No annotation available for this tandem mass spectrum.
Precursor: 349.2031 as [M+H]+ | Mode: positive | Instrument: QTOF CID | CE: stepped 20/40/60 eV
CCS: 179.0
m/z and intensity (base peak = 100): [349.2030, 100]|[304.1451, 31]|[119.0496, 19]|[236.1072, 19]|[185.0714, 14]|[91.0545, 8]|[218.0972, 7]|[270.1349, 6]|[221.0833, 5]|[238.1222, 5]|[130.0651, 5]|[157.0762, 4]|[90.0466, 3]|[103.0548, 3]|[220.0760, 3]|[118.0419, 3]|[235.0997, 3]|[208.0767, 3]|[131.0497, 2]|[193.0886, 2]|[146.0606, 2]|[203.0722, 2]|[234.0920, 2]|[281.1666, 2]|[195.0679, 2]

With [M+H]+ as the ion type, we get M = 349.2031 - 1.0073 = 348.1958.
Candidates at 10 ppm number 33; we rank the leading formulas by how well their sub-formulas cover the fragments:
C21H24N4O +2.3 ppm, 96%
C18H25FN4O2 -0.9 ppm, 72%
C13H26ClFN8 +1.5 ppm, 72%
C19H29N2O2P -2.4 ppm, 71%
Looks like C21H24N4O is the answer: fragments fit, +2.3 ppm, RDBE 12.
Interpretation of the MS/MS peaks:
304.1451 C19H18N3O+, loss of dimethylamine or ethylamine (C2H7N)
238.1222 C16H16NO+, loss of C5H9N3
236.1072 C16H14NO+, loss of C5H11N3
218.0972 C16H12N+, loss of C5H13N3O
185.0714 C11H9N2O+, loss of C10H16N2
119.0496 C8H7O+, loss of C13H18N4
91.0545 C7H7+, loss of C14H18N4O; benzyl/tropylium
Fragments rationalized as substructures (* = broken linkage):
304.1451 *CCc1ccc(NC(=O)c2cccc(Cn3ccnc3)c2)cc1
238.1222 *CCc1ccc(NC(=O)c2cccc(C*)c2)cc1
236.1072 *CCc1ccc(NC(=O)c2cccc(C*)c2)cc1
185.0714 *C(=O)c1cccc(Cn2ccnc2)c1
Final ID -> CN(C)CCc1ccc(NC(=O)c2cccc(Cn3ccnc3)c2)cc1 | C21H24N4O
